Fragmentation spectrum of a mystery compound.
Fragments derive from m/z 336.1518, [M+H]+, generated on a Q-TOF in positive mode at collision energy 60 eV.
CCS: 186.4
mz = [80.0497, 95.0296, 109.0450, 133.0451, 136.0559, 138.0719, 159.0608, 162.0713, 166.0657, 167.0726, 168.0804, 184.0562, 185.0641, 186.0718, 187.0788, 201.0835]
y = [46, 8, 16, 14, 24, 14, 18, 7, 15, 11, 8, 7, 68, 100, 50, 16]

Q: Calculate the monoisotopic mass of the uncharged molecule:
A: 335.1434
Q: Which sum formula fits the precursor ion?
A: C20H19FN3O+
Q: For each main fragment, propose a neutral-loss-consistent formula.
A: 201.0835 C12H10FN2+, 187.0788 C12H10FN+, 186.0718 C12H9FN+, 185.0641 C12H8FN+, 166.0657 C12H8N+, 136.0559 C8H7FN+, 109.0450 C7H6F+, 80.0497 C5H6N+
Q: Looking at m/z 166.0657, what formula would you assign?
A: C12H8N+
Q: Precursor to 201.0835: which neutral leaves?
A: C8H9NO
Q: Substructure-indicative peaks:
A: 109.0450 = fluorobenzyl
Q: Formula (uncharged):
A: C20H18FN3O
Q: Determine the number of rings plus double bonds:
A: 13
Q: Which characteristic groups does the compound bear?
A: urea, benzene ring, pyridine, aryl fluoride
Q: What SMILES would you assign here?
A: CN(C(=O)Nc1ccccc1)C(c1ccc(F)cc1)c1cccnc1
